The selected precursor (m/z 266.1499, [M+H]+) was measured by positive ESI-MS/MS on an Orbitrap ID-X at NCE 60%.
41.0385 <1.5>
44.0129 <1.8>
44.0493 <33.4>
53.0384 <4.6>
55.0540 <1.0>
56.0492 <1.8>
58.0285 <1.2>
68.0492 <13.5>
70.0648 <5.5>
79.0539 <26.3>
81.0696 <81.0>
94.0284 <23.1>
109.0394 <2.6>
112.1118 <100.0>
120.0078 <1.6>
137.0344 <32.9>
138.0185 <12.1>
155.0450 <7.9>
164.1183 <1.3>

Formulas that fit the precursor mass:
C13H19N3O3 (-0.1 ppm), C8H20ClN7O (+3.2 ppm), C7H20N7O2P (+3.8 ppm), C10H20FN3O4 (-4.4 ppm); 5 CHNOPSFCl formulas within 5 ppm
Provide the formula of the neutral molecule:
C13H19N3O3
Which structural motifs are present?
amide, alcohol
Top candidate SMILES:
CN(CC1(O)CCCC1)C(=O)c1cc(C(N)=O)c[nH]1
